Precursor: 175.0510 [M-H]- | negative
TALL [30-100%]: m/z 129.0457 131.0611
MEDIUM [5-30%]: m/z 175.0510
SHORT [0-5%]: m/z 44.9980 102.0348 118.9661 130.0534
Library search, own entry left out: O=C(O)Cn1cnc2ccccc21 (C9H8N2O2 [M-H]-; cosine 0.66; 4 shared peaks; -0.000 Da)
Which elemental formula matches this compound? C9H8N2O2
Precursor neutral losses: CO2 (carbon dioxide) to 131.0611, CH2O2 (formic acid (or H2O + CO)) to 129.0457
Report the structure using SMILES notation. O=C(O)Cc1c[nH]c2cnccc12
Instrument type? Orbitrap ID-X, MSn scans merged into one pseudo-MS2
Which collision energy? stepped or merged NCE 15/20/40/60
